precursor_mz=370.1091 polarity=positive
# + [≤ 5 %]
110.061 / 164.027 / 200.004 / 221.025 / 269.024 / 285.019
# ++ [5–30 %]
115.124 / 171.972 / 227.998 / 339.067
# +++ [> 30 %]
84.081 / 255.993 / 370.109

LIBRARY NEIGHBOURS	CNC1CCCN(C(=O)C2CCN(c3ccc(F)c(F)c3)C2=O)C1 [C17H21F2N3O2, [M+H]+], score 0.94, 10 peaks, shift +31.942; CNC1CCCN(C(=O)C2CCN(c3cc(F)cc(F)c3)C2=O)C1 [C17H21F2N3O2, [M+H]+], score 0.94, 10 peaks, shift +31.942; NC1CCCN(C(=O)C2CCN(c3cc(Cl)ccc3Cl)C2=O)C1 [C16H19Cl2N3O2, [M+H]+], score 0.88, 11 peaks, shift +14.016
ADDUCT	[M+H]+
FORMULA	C17H21Cl2N3O2
GROUPS	amide, lactam, secondary amine, benzene ring, piperidine, aryl chloride
SMILES	CNC1CCCN(C(=O)C2CCN(c3cc(Cl)ccc3Cl)C2=O)C1
INSTRUMENT	Bruker timsTOF Pro 2
COLLISION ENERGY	20/40/60 eV combined
CCS	183.4
